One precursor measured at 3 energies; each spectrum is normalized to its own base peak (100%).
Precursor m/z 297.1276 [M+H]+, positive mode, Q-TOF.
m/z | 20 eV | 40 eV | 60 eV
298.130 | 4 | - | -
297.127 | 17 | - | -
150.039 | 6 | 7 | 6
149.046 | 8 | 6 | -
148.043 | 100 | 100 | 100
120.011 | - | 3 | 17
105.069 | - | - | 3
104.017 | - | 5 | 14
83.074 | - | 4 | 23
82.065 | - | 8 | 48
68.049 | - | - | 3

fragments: 148.043 C5H10NO2S+; 120.011 C3H6NO2S+; 104.017 C3H6NOS+; 83.074 C5H9N+; 82.065 C5H8N+
formula: C14H20N2O3S
smiles: Cc1cccc(C)c1NC(=O)CN1CCS(=O)(=O)CC1
